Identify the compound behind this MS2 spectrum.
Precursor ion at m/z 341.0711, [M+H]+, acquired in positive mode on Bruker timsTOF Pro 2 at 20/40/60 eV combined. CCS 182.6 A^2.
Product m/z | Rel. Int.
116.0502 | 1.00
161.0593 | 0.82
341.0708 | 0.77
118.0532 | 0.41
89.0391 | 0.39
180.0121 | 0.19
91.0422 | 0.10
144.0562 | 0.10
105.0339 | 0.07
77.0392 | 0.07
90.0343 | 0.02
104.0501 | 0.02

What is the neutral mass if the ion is [M+H]+? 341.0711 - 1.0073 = 340.0638 Da.
Taking C16H12N4O3S from the 117 candidates at 10 ppm (+2.4 ppm error, RDBE 13).
Interpretation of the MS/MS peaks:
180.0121 C8H6NO2S+, loss of C8H7N3O
144.0562 C8H6N3+, loss of C8H7NO3S
118.0532 C7H6N2+, loss of C9H7N2O3S
116.0502 C8H6N+, loss of C8H7N3O3S
89.0391 C7H5+, loss of C9H8N4O3S
Fragment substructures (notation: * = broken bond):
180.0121 *S(=O)(=O)c1ccc(C#N)cc1C
116.0502 *c1ccc(C#N)cc1C
89.0391 *c1ccc(*)c(C)c1
The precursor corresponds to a C16H12N4O3S species with structure Cc1cc(C#N)ccc1S(=O)(=O)Nc1nnc(-c2ccccc2)o1.
